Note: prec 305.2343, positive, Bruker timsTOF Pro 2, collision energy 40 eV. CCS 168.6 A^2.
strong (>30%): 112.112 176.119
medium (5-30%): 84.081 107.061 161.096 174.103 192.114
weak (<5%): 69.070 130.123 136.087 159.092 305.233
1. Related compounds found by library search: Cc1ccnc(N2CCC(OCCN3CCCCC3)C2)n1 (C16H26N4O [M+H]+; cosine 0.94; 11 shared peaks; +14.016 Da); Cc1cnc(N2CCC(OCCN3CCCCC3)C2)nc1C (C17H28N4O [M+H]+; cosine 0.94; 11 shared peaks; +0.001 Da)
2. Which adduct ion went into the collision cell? [M+H]+
3. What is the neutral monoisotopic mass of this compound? 304.2263
4. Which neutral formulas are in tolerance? C17H28N4O (+2.3 ppm), C15H33N2O2P (-3.1 ppm), C17H36S2 (+3.9 ppm), C16H32O5 (+6.7 ppm), C10H25FN10 (+7.4 ppm); 8 CHNOPSFCl formulas within 10 ppm
5. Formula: C17H28N4O
6. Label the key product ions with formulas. 192.114 C10H14N3O+; 176.119 C10H14N3+; 174.103 C10H12N3+; 136.087 C7H10N3+; 112.112 C7H14N+; 107.061 C6H7N2+; 84.081 C5H10N+; 69.070 C5H9+
7. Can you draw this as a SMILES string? Cc1cc(C)nc(N2CCC(OCCN3CCCCC3)C2)n1
